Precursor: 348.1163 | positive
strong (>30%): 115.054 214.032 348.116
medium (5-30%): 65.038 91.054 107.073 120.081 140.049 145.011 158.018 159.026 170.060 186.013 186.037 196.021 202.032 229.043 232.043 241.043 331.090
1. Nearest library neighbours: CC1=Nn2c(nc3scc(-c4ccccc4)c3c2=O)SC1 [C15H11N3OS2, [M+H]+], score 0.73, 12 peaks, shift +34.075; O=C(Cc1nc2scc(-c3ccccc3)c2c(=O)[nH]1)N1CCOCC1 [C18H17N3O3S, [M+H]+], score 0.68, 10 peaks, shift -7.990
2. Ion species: [M+H]+
3. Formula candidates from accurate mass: C20H17N3OS (-0.6 ppm), C8H17F3N7O3P (+2.2 ppm), C15H12F3N7 (-4.6 ppm); 41 CHNOPSFCl formulas within 5 ppm
4. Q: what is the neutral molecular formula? C20H17N3OS
5. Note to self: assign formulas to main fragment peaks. 241.043 C13H9N2OS+, 229.043 C12H9N2OS+, 120.081 C8H10N+
6. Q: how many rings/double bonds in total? 14
7. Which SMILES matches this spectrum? Cc1cccc(NCc2nc3scc(-c4ccccc4)c3c(=O)[nH]2)c1
8. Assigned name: 5-phenyl-2-(3-toluidinomethyl)thieno[2,3-d]pyrimidin-4(3H)-one
9. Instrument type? Orbitrap ID-X, MSn scans merged into one pseudo-MS2
10. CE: NCE 20/40/45/60 merged
